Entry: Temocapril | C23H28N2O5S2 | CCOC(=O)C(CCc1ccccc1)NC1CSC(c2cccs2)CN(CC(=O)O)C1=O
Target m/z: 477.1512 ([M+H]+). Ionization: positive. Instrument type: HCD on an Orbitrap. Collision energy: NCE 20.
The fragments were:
166.999 23 "C8H7S2+"
184.043 13 "C8H10NO2S+"
224.038 22 "C10H10NO3S+"
236.038 18 "C11H10NO3S+"
242.030 43 "C10H12NO2S2+"
264.105 13 "C14H18NO2S+"
270.026 100 "C11H12NO3S2+"
477.150 16 "C23H29N2O5S2+"
